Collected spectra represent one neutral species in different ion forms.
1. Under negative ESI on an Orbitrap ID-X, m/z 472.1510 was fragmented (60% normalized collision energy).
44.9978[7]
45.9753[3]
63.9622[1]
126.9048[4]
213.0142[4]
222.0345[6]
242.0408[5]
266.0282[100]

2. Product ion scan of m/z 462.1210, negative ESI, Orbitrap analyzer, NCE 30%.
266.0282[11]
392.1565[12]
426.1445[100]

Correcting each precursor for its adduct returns 427.1528 from 472.1510 as [M+HCOO]-; 427.1516 from 462.1210 as [M+Cl]-.
formula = C18H23F6N3S
fragments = from the [M+HCOO]- precursor, 242.0408 C9H6F6N-; 213.0142 C8H3F6-
smiles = CN(C)C1CCCCC1NC(=S)NCc1cc(C(F)(F)F)cc(C(F)(F)F)c1
